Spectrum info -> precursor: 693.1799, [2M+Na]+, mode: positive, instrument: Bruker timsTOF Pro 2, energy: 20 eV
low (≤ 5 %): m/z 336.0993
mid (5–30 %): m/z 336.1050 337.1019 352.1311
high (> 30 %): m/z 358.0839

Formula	C15H17N3O4S
